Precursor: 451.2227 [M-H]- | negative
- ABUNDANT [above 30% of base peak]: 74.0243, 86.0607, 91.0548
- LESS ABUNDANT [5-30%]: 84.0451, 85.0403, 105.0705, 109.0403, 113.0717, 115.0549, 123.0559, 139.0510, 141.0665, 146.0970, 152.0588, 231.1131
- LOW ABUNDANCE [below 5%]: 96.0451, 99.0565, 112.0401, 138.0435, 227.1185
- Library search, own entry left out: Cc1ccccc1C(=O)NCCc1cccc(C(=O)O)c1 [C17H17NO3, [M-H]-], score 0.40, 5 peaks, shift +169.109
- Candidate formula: C26H32N2O5
- Exercise: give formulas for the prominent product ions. 141.0665 C6H9N2O2-; 91.0548 C7H7-; 86.0607 C4H8NO-; 84.0451 C4H6NO-; 74.0243 C2H4NO2-
- Are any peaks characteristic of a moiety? 74.0243 = glycinate
- State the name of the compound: Delapril
- Resolved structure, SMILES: CCOC(=O)C(CCc1ccccc1)NC(C)C(=O)N(CC(=O)O)C1Cc2ccccc2C1
- Instrument: Orbitrap ID-X
- CE: NCE 60
